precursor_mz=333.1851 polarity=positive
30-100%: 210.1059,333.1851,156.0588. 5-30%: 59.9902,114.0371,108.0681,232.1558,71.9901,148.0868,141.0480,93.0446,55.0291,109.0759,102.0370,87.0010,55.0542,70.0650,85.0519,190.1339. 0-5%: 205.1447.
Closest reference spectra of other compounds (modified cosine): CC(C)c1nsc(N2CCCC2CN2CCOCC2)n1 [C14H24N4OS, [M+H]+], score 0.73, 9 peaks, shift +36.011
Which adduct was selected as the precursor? [M+H]+
Neutral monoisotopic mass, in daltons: 332.1783
Molecular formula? C16H24N6S
For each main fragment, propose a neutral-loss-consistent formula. 210.1059 C10H16N3S+, 156.0588 C6H10N3S+, 148.0868 C8H10N3+, 141.0480 C6H9N2S+, 109.0759 C6H9N2+, 93.0446 C5H5N2+, 87.0010 C2H3N2S+, 55.0542 C4H7+
Which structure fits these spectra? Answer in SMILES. Cc1cnc(N(C)C2CCCN(c3nc(C(C)C)ns3)C2)nc1
Which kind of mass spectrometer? Orbitrap ID-X, MSn scans merged into one pseudo-MS2
Energy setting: merged NCE 20/40/45/60
